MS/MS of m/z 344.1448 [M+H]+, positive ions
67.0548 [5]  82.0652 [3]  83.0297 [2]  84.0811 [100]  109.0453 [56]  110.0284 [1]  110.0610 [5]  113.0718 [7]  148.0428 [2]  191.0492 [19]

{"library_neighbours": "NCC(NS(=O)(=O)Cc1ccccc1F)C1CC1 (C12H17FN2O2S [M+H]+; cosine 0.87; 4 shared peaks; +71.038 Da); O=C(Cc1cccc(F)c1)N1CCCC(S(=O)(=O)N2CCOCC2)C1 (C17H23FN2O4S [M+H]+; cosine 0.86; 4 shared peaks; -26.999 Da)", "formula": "C15H22FN3O3S", "groups": "sulfonamide, urea, benzene ring, piperidine, aryl fluoride", "smiles": "C1(N(C)S(C)(=O)=O)CCN(C(=O)NCc2ccc(F)cc2)CC1", "instrument": "Bruker timsTOF Pro 2", "collision_energy": "40 eV", "ccs": "172.8"}
